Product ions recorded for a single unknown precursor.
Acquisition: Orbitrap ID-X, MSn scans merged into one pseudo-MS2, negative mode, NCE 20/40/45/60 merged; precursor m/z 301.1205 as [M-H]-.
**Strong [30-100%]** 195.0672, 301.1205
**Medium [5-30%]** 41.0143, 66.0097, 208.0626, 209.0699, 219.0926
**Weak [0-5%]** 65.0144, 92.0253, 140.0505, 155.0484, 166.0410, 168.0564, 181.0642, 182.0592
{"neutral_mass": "302.1280", "precursor_ion": "C17H13N6-", "formula": "C17H14N6", "rdbe": "14", "smiles": "c1ccc(-c2cc(NCc3cccnc3)n3ncnc3n2)cc1"}
